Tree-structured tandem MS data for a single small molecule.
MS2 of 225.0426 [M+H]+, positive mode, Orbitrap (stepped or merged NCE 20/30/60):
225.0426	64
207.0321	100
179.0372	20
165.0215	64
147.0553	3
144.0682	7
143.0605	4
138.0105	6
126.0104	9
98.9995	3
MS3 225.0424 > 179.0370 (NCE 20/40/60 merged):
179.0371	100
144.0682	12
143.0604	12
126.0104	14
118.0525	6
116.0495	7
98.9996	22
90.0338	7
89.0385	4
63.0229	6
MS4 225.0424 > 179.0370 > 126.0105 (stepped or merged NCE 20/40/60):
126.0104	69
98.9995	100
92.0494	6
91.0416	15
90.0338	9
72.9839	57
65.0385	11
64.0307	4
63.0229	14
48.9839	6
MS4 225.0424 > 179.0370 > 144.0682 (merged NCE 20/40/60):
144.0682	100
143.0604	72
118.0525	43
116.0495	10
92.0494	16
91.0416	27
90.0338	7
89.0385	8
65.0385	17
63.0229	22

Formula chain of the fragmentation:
C10H10ClN2O2+ -(CH2O2)-> C9H8ClN2+ -(C3H3N)-> C6H5ClN+
C10H10ClN2O2+ -(CH2O2)-> C9H8ClN2+ -(Cl)-> C9H8N2+
{"formula": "C10H9ClN2O2", "smiles": "O=C(O)CCc1nc2c(Cl)cccc2[nH]1"}
